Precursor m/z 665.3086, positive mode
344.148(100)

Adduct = [2M+Na]+
Formula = C18H19N5O
Instrument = Bruker timsTOF Pro 2
Collision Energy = 60 eV
Ccs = 256.3
